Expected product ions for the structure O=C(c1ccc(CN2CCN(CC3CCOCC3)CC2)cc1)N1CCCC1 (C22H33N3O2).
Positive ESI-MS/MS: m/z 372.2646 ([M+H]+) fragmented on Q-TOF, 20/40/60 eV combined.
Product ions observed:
372.2656:100 (C22H34N3O2+)
203.1186:84 (C12H15N2O+)
151.0872:17
220.1447:7
188.0948:7 (C11H12N2O+)
187.0872:6 (C11H11N2O+)
70.0659:3 (C4H8N+)
83.0866:2 (C6H11+)
